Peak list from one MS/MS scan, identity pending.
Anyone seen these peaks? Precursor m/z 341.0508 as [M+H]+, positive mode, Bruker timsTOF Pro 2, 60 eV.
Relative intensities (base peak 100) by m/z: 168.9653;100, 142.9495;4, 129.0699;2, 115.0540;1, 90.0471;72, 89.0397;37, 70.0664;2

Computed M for [M+H]+: 341.0508 - 1.0073 = 340.0435
Allowing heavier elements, C14H17BrN2O3 fits at +3.7 ppm (RDBE 7).
Fragment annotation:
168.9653 C7H6Br+, loss of C7H12N2O3
90.0471 C7H6+, loss of C7H12BrN2O3
89.0397 C7H5+, loss of C7H13BrN2O3
Fragmentation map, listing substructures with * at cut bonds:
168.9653 *Cc1cccc(Br)c1
90.0471 *Cc1cccc(*)c1
89.0397 *Cc1cccc(*)c1
Structure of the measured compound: 2-(2-{[(3-bromophenyl)methyl](cyclopropyl)amino}acetamido)acetic acid, C14H17BrN2O3, O=C(O)CNC(=O)CN(Cc1cccc(Br)c1)C1CC1.
